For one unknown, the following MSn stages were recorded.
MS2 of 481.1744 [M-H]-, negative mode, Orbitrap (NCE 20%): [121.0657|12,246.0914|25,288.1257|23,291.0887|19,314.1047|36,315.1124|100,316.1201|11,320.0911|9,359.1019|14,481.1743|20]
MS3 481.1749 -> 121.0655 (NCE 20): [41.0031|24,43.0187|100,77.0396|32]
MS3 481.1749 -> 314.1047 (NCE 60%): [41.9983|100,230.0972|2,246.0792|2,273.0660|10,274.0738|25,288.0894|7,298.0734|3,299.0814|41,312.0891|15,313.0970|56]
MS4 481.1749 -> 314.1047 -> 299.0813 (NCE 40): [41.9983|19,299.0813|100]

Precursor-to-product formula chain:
C29H25N2O5- -(C21H16N2O4)-> C8H9O-
Elemental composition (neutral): C29H26N2O5. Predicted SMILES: Cc1noc(-c2ccc(-c3ccc(C4(C(=O)O)CC4)cc3)cc2)c1NC(=O)OC(C)c1ccccc1.
